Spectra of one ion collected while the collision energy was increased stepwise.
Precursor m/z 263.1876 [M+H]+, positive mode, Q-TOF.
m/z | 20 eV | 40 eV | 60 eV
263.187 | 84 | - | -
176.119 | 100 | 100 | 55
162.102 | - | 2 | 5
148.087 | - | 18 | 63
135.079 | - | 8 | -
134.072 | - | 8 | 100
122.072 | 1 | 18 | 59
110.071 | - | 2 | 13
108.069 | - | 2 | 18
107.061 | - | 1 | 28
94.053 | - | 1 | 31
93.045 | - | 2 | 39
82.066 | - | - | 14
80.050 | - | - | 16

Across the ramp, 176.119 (C10H14N3+) is the base peak at the low end and 134.072 (C7H8N3+) at the high end.
{"fragments": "176.119 C10H14N3+; 148.087 C8H10N3+; 134.072 C7H8N3+; 122.072 C6H8N3+; 110.071 C5H8N3+; 108.069 C6H8N2+; 107.061 C6H7N2+; 94.053 C5H6N2+", "formula": "C14H22N4O", "smiles": "Cc1cc(N2CCCC2CN2CCOCC2)ncn1"}
